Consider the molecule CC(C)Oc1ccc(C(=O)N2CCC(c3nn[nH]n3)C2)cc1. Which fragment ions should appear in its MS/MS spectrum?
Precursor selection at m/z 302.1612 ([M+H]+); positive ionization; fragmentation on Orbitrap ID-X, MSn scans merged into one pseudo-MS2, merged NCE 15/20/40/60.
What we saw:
(65.0385;49) "C5H5+";
(111.0440;18);
(121.0284;100) "C7H5O2+";
(121.0393;15);
(163.0753;47) "C10H11O2+";
(302.1610;8) "C15H20N5O2+"
